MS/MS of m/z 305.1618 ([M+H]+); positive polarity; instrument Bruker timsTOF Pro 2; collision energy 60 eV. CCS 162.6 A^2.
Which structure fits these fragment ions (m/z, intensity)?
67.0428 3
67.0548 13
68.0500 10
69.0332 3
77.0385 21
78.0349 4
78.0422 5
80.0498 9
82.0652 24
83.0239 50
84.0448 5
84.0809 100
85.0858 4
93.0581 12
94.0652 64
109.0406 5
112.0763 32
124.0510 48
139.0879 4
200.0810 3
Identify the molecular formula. C15H20N4O3
Enter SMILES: C(=O)(C(C)C)N1CCC(c2nc(-c3coc(C)n3)no2)CC1
